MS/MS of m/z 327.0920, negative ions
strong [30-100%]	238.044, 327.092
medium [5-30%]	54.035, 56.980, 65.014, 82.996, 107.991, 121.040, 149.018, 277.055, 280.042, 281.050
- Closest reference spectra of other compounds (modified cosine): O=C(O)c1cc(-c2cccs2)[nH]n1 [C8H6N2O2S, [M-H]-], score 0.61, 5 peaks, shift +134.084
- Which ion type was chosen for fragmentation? [M-H]-
- MolecularFormula: C16H16N4O2S
- SMILES: COc1ncccc1CN(C)C(=O)c1cc(-c2cccs2)[nH]n1
- Compound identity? N-[(2-METHOXYPYRIDIN-3-YL)METHYL]-N-METHYL-3-(THIOPHEN-2-YL)-1H-PYRAZOLE-5-CARBOXAMIDE
- Instrument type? Orbitrap ID-X, MSn scans merged into one pseudo-MS2
- Energy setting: merged NCE 20/40/45/60
